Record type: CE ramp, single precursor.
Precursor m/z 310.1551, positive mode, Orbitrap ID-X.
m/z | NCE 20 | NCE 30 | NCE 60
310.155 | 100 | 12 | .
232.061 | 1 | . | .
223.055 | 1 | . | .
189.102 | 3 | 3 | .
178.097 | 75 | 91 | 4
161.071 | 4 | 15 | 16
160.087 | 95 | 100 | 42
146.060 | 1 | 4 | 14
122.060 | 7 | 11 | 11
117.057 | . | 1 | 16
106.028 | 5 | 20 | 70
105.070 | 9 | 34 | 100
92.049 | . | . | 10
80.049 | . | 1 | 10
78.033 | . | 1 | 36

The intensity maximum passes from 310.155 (C18H20N3O2+) at low energy to 105.070 (C8H9+) at high energy.
PRECURSOR_TYPE:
[M+H]+
What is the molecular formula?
C18H19N3O2
Structure, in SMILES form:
CC1=NN(C(=O)Cc2ccc(C)cc2)C(O)(c2cccnc2)C1
Best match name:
3-methyl-1-[(4-methylphenyl)acetyl]-5-(3-pyridinyl)-4,5-dihydro-1H-pyrazol-5-ol
